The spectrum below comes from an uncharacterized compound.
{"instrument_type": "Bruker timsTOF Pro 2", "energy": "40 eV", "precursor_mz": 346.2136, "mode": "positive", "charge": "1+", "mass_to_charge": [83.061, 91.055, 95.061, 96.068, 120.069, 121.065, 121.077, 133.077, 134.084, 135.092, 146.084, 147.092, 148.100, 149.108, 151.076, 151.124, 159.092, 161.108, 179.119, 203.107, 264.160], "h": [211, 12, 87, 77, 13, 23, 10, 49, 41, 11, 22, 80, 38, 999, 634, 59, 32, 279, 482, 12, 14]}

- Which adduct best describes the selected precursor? [M+H]+
- Elemental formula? C19H27N3O3
- Any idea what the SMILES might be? COc1cc(CNC(c2nccn2C)C2CCOCC2)cc(OC)c1
